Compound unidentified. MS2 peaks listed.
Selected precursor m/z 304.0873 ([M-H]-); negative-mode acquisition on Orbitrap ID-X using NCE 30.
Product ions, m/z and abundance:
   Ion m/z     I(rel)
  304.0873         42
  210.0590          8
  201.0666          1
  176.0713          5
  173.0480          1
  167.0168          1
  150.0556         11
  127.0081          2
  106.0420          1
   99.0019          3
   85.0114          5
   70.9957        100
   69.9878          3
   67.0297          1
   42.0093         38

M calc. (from [M-H]-): 304.0873 + 1.0073 = 305.0946 Da
26 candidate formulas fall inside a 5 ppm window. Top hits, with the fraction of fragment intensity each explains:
C13H15N5O2S -0.2 ppm, 100%
C8H16ClN9S +2.6 ppm, 99%
C10H16FN5O3S -4.0 ppm, 100%
Tied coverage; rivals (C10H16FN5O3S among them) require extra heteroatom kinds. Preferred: C13H15N5O2S, -0.2 ppm, RDBE 9.
Major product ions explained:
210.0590 C10H12NO2S-, loss of C3H2N4
176.0713 C10H10NO2-, loss of C3H4N4S
150.0556 C8H8NO2-, loss of C5H6N4S
85.0114 C4H5S-, loss of C9H9N5O2
70.9957 C3H3S-, loss of C10H11N5O2
Explained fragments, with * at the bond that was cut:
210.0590 *SCCN(*)C(=O)c1ccc(OC)cc1
176.0713 *CCN(*)C(=O)c1ccc(OC)cc1
150.0556 *N(*)C(=O)c1ccc(OC)cc1
70.9957 *CCSC*
So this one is 4-(4-methoxybenzoyl)-3-(1H-1,2,3,4-tetrazol-5-yl)thiomorpholine, C13H15N5O2S, with SMILES COc1ccc(C(=O)N2CCSCC2c2nn[nH]n2)cc1.
